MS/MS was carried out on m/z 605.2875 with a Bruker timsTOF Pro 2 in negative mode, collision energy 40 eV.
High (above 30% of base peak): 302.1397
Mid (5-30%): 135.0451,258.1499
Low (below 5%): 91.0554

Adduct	[2M-H]-
Neutral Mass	303.1471
Formula	C17H21NO4
Fragments	302.1397 C17H20NO4-; 258.1499 C16H20NO2-; 135.0451 C8H7O2-
Groups	carboxylic acid, amide, methoxy, benzene ring
Smiles	COC1CC(NC(=O)Cc2cccc(C(=O)O)c2)C12CCC2
